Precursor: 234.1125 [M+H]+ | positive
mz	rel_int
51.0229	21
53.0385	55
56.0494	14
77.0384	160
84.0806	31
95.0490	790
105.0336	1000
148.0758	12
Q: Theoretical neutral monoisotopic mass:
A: 233.1052
Q: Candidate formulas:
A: C13H15NO3 (+0.1 ppm), C6H15N7OS (-2.8 ppm), C8H16ClN5O (+3.8 ppm), C7H16N5O2P (+4.6 ppm); 6 CHNOPSFCl formulas within 5 ppm
Q: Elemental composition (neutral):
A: C13H15NO3
Q: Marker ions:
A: 105.0336 = benzoyl, 84.0806 = tetrahydropyridinium (piperidine type), 77.0384 = phenyl
Q: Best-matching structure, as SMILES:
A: O=C(O)C1CCCN(C(=O)c2ccccc2)C1
Q: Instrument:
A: Orbitrap ID-X
Q: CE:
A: NCE 60%
